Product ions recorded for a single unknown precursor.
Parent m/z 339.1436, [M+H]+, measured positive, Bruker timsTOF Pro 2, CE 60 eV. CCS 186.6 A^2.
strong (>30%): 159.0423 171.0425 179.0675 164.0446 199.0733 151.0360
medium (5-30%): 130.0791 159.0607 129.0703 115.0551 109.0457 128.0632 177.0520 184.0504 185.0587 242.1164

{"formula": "C16H17F3N4O", "smiles": "O=C(Cn1ccnn1)N1CCC(c2ccc(C(F)(F)F)cc2)CC1", "name": "2-(1H-1,2,3-triazol-1-yl)-1-{4-[4-(trifluoromethyl)phenyl]piperidin-1-yl}ethan-1-one"}
